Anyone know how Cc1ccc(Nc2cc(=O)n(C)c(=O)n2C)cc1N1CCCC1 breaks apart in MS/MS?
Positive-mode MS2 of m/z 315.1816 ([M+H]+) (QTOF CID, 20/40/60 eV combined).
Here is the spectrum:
315.182 (rel. 1000) "C17H23N4O2+"
258.161 (rel. 129)
160.112 (rel. 80) "C11H14N+"
273.135 (rel. 70) "C14H17N4O2+"
117.058 (rel. 52) "C8H7N+"
243.136 (rel. 52)
216.114 (rel. 51) "C12H14N3O+"
227.118 (rel. 44)
185.071 (rel. 42)
130.066 (rel. 37) "C9H8N+"
82.029 (rel. 36)
177.139 (rel. 34) "C11H17N2+"
242.129 (rel. 31)
145.083 (rel. 27)
91.055 (rel. 26) "C7H7+"
CCS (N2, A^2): 183.2
